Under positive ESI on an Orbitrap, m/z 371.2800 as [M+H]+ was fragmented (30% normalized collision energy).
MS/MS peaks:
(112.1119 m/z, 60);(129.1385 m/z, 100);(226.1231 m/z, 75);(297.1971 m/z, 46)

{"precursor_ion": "C22H35N4O+", "fragments": "297.1971 C19H25N2O+, 226.1231 C15H16NO+, 129.1385 C7H17N2+, 112.1119 C7H14N+", "formula": "C22H34N4O", "rdbe": "8", "smiles": "NCCCNCCCCNCCCNC(=O)Cc1cccc2ccccc12", "name": "Naspm"}
